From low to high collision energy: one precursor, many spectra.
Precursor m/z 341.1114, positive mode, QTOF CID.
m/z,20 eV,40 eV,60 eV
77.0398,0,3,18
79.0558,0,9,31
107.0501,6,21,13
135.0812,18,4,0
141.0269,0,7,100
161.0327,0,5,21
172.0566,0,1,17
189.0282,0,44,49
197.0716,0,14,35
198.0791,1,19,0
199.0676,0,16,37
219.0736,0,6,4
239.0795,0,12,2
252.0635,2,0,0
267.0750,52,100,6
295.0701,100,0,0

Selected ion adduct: [M+H]+. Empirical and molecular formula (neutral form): C16H15F3N2O3. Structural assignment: CCOC(C(=O)Nc1cc(C(F)(F)F)c[nH]c1=O)c1ccccc1.
